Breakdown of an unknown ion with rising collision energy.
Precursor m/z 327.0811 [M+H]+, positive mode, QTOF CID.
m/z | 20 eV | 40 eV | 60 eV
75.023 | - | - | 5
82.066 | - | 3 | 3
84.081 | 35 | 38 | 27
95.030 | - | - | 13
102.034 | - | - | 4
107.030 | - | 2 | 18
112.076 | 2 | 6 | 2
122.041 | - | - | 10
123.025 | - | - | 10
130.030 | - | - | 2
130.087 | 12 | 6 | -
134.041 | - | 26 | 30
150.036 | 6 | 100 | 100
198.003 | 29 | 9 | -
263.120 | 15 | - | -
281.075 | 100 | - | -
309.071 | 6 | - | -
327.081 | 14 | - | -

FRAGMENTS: 281.075 C13H14FN2O2S+, 198.003 C8H5FNO2S+, 134.041 C8H5FN+, 130.087 C6H12NO2+, 84.081 C5H10N+
FORMULA: C14H15FN2O4S
SMILES: CC1(C(=O)O)CCN(S(=O)(=O)c2c[nH]c3cccc(F)c23)C1
